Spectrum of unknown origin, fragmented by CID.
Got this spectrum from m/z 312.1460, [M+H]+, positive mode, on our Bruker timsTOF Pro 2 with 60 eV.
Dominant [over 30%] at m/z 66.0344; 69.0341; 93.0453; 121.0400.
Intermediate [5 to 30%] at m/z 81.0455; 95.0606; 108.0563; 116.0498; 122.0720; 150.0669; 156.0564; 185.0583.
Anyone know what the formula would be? C16H17N5O2. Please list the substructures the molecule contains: amide; pyridine; pyrimidine. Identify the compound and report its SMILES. c1ccnc(CN(C)C(=O)c2ccnc(NC(=O)C3CC3)c2)n1.
